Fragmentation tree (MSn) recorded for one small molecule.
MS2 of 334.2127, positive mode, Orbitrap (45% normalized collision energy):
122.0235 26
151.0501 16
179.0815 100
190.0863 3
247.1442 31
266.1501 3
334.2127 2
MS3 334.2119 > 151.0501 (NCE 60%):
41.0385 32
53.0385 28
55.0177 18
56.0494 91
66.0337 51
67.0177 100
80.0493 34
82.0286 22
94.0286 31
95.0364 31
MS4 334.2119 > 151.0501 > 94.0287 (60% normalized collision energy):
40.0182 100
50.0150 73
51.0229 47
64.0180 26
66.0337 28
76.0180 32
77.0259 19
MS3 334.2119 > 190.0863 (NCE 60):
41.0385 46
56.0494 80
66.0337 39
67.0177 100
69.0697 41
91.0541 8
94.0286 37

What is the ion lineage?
C18H28N3O3+ -(C11H21NO)-> C7H7N2O2+ -(C2H3NO)-> C5H4NO+
C18H28N3O3+ -(C7H16N2O)-> C11H12NO2+
{"adduct": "[M+H]+", "formula": "C18H27N3O3", "smiles": "C(CCNC(=O)c1ccnc(OC2CCCC2)c1)N1CCOCC1"}
